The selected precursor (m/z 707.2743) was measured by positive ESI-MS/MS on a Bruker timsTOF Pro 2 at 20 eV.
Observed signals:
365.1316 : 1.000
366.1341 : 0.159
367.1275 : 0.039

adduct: [2M+Na]+
formula: C16H23FN2O3S
precursor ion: C32H46F2N4NaO6S2+
rdbe: 6
